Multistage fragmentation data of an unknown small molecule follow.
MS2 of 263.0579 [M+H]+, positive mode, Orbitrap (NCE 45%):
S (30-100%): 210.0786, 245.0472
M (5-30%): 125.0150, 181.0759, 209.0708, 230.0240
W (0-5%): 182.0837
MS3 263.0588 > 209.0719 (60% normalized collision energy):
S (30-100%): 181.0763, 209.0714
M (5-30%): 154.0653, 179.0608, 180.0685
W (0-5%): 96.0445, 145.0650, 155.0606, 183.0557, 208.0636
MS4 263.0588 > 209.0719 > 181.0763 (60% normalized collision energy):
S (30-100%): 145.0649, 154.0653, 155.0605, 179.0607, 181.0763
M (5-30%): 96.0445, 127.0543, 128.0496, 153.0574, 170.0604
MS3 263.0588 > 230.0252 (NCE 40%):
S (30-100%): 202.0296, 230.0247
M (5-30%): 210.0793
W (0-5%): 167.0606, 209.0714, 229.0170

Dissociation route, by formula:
C13H12ClN2O2+ -(ClH3O)-> C13H9N2O+ -(CO)-> C12H9N2+
C13H12ClN2O2+ -(CH5O)-> C12H7ClN2O+
Give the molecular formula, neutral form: C13H11ClN2O2. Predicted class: Organoheterocyclic compounds > Pyridines and derivatives > Pyridinecarboxylic acids and derivatives. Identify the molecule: Clonixin. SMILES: c1cnc(Nc2cccc(Cl)c2C)c(C(=O)O)c1.
